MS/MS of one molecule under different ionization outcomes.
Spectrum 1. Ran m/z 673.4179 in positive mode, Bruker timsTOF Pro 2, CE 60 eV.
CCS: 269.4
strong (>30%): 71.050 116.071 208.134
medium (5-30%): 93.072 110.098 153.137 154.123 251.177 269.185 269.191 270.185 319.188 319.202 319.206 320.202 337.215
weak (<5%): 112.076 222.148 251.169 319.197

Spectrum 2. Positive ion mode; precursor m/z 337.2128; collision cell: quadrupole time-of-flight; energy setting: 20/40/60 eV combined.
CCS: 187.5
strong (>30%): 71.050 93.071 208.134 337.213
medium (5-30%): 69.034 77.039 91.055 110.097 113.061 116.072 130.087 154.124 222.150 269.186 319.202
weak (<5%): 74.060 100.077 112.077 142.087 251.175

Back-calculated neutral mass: 336.2053 from 673.4179 as [2M+H]+; 336.2055 from 337.2128 as [M+H]+.
FORMULA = C18H28N2O4
FRAGMENTS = from the [2M+H]+ precursor, 116.071 C5H10NO2+; 112.076 C6H10NO+; 110.098 C7H12N+; 93.072 C7H9+; 71.050 C4H7O+
SMILES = O=C(NC1CCC2(CC1)CN(C(=O)C1CC1)CCO2)C1CCCO1
